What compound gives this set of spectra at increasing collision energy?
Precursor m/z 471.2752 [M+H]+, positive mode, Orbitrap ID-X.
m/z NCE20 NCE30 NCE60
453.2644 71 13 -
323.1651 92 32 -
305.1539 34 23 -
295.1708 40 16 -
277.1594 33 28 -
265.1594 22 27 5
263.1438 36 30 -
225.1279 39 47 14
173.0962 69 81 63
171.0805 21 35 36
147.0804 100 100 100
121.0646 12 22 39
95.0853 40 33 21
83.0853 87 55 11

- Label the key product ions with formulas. 453.2644 C28H37O5+; 323.1651 C21H23O3+; 305.1539 C21H21O2+; 295.1708 C20H23O2+; 277.1594 C20H21O+; 265.1594 C19H21O+; 263.1438 C19H19O+; 225.1279 C16H17O+
- What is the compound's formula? C28H38O6
- Translate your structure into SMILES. C1CCCCC1C1OC2CC3C4CCC5=CC(=O)C=CC5(C)C4C(O)CC3(C)C2(C(=O)CO)O1
- Compound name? Desisobutyrylciclesonide
